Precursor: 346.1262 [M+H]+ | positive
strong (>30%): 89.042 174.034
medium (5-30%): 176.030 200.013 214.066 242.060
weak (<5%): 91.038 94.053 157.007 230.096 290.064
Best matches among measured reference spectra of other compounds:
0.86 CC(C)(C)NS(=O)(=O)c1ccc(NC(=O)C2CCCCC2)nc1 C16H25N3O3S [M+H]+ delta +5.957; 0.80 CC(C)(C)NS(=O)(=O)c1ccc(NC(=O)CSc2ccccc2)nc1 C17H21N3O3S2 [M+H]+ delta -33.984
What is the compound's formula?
C14H23N3O3S2
Deduce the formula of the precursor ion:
C14H24N3O3S2+
Fragment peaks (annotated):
242.060 C9H12N3O3S+; 214.066 C8H12N3O2S+; 89.042 C4H9S+
Structural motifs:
amide; sulfonamide; thioether; pyridine
Top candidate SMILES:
CCC(SC)C(=O)Nc1ccc(S(=O)(=O)NC(C)(C)C)cn1
Which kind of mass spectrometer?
Bruker timsTOF Pro 2
Collision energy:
40 eV
Collision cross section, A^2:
186.6
